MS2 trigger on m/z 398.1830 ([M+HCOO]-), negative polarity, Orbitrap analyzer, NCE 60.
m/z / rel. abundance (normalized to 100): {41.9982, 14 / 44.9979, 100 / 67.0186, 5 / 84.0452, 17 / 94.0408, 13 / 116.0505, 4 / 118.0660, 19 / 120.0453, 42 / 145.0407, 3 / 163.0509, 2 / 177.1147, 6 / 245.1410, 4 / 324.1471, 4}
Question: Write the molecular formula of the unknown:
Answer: C19H23N5O2
Question: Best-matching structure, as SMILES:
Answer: O=C(NC1CCCN(c2cccnn2)C1)C1CCOC1c1cccnc1
